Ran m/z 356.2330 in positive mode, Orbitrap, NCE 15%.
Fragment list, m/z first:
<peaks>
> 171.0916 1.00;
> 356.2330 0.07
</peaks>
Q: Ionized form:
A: [M+H]+
Q: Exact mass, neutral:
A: 355.2260
Q: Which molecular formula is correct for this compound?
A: C21H29N3O2
Q: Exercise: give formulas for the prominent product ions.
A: 171.0916 C11H11N2+
Q: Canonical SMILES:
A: Cc1nn(-c2ccccc2)cc1CNCC1CCC2(CCOCC2)C1O
